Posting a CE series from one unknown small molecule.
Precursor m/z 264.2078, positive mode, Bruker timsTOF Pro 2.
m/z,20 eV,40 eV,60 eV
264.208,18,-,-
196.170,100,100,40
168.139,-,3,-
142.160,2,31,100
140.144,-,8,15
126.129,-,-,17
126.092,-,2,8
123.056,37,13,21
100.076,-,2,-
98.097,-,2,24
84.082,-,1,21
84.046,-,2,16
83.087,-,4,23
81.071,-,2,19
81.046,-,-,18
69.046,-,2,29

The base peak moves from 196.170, C12H22NO+, at the lowest energy to 142.160, C9H20N+, at the highest.
Q: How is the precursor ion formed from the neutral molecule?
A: [M+H]+
Q: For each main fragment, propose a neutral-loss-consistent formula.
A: 196.170 C12H22NO+; 142.160 C9H20N+; 140.144 C9H18N+; 126.129 C8H16N+; 123.056 C6H7N2O+; 98.097 C6H12N+; 84.082 C5H10N+; 84.046 C4H6NO+
Q: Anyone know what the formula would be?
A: C15H25N3O
Q: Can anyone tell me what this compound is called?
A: 1-(4-propylazepan-1-yl)-3-(1H-pyrazol-1-yl)propan-1-one
Q: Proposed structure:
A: CCCC1CCCN(C(=O)CCn2cccn2)CC1
